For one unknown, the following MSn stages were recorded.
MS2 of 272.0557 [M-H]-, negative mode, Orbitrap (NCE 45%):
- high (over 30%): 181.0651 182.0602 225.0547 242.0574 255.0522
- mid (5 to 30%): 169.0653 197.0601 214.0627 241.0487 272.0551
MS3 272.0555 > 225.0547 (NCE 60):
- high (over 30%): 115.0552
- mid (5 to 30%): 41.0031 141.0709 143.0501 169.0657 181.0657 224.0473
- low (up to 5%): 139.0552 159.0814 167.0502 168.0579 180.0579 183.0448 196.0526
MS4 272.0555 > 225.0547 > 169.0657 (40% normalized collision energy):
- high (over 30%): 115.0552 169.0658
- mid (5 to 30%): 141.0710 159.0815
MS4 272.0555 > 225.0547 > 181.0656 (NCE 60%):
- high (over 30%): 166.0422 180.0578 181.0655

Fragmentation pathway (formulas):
C14H10NO5- -(HNO2)-> C14H9O3- -(C2O2)-> C12H9O-
C14H10NO5- -(HNO2)-> C14H9O3- -(CO2)-> C13H9O-
Anyone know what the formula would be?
C14H11NO5
SMILES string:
Cc1ccc(C(=O)c2cc(O)c(O)c([N+](=O)[O-])c2)cc1
Molecule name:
Tolcapone
